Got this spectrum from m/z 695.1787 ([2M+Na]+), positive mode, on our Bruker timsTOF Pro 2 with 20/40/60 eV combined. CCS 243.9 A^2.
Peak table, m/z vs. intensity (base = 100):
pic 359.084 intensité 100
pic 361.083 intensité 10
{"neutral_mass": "336.0944", "formula": "C16H17FN2O3S"}
